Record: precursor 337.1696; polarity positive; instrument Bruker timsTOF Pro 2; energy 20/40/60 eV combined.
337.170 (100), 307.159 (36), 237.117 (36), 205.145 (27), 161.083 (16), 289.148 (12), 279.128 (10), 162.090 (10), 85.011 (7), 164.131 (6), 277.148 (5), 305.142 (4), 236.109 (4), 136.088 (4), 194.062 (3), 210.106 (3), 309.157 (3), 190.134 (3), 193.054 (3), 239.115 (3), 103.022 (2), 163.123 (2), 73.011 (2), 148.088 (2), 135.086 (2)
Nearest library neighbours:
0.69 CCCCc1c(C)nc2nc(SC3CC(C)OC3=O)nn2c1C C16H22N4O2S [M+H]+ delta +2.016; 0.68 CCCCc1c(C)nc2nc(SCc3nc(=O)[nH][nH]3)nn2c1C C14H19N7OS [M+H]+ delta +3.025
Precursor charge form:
[M+H]+
Which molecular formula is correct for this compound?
C16H24N4O2S
Peak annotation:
307.159 C15H23N4OS+, 289.148 C15H21N4S+, 237.117 C11H17N4S+, 205.145 C11H17N4+, 161.083 C8H9N4+
Which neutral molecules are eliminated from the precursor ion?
CH2O (formaldehyde) to 307.159
Total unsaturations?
7
Structural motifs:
thioether, pyrimidine
Connectivity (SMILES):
CCCCc1c(C)nc2nc(SCC3CCOCO3)nn2c1C
